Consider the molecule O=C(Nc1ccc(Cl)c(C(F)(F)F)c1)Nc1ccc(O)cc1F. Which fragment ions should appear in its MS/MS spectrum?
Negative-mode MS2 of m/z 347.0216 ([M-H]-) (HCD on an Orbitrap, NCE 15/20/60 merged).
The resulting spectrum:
       m/z          I        ion
  347.0212      0.213 C14H8ClF4N2O2-
  327.0152      1.000 C14H7ClF3N2O2-
  326.0063      0.027
  299.0193      0.022 C13H7ClF3N2O-
  291.0377      0.036 C14H6F3N2O2-
  262.0348      0.020
  251.0248      0.024
  243.0364      0.038
  217.9980      0.023
  193.9984      0.205 C7H4ClF3N-
  152.0148      0.799  C7H3FNO2-
  147.0192      0.021
  126.0354      0.126
  125.0275      0.046
  106.0292      0.029    C6H4NO-
  104.0135      0.089
   95.0132      0.033
   78.0343      0.066     C5H4N-
   76.0186      0.032     C5H2N-
   41.9980      0.118       CNO-
